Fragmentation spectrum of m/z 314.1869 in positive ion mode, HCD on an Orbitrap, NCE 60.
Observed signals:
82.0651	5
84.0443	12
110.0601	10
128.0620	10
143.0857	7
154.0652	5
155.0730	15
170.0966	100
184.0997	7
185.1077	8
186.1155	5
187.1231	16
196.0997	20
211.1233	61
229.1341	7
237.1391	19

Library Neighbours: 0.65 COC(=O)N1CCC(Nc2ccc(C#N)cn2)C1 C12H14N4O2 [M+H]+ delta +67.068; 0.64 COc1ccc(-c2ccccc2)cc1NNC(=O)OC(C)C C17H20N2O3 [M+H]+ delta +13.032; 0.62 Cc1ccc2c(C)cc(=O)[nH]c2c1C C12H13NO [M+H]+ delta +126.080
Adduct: [M+H]+
Candidate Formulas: C11H23N9S (-0.3 ppm), C18H23N3O2 (+1.9 ppm), C16H28NO3P (-3.4 ppm); 14 CHNOPSFCl formulas within 5 ppm
Formula: C18H23N3O2
Smiles: Cc1cc(C)c2ccnc(N3CC(O)C(CC(N)=O)C3)c2c1C
Name: rac-2-[(3R,4S)-4-hydroxy-1-(5,7,8-trimethylisoquinolin-1-yl)pyrrolidin-3-yl]acetamide
